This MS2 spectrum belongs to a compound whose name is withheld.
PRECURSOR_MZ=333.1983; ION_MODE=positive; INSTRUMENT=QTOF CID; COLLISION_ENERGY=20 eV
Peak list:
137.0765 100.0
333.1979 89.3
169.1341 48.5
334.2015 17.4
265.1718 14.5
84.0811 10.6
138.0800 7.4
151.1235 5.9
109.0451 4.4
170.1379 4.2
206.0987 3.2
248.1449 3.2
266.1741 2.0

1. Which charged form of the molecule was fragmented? [M+H]+
2. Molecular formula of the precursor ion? C19H26FN2O2+
3. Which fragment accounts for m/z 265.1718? C15H22FN2O+
4. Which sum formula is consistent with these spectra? C19H25FN2O2
5. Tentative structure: CC(C)(C(=O)N1CCC(NC(=O)C2CC2)CC1)c1cccc(F)c1
